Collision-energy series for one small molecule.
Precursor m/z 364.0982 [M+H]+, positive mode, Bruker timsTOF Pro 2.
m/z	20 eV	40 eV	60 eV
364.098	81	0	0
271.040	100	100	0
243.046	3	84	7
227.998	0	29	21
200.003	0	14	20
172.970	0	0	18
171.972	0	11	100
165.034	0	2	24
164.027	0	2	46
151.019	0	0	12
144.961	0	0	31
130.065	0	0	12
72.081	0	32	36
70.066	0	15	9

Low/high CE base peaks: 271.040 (C12H13Cl2N2O+) / 171.972 (C7H4Cl2N+).
Formula	C18H19Cl2N3O
Smiles	C1(=O)C(N(C)CCc2ccccn2)CCN1c1ccc(Cl)c(Cl)c1
